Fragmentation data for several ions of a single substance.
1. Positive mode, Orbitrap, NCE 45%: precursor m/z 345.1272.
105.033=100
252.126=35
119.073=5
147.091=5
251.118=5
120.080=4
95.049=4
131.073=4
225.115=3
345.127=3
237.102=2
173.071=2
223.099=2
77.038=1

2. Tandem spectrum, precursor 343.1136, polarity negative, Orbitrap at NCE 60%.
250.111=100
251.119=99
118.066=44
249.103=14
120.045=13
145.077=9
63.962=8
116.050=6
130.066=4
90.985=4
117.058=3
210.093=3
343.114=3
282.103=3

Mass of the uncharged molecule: 344.1199 from 345.1272 as [M+H]+; 344.1209 from 343.1136 as [M-H]-.
1. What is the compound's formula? C18H20N2O3S
2. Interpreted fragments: from the [M+H]+ precursor, 252.126 C16H16N2O+; 251.118 C16H15N2O+; 147.091 C9H11N2+; 119.073 C8H9N+; 105.033 C7H5O+
3. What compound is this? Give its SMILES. c1cc2c(cc1NS(=O)(=O)CC)CN(C(=O)c1ccccc1)CC2
